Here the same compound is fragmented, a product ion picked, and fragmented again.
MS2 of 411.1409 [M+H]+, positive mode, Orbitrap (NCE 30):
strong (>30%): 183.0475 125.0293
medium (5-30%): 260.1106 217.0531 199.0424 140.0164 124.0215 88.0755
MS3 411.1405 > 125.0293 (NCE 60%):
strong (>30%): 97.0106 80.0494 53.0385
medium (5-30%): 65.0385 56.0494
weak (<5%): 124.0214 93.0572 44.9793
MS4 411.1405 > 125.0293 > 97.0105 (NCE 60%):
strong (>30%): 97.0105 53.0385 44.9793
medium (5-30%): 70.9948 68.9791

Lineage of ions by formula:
C19H27N2O4S2+ -(C13H20NO4S)-> C6H7NS+ -(CH2N)-> C5H5S+
formula	C19H26N2O4S2
smiles	COc1cc(C)c(C)cc1S(=O)(=O)NCC(c1cccs1)N1CCOCC1
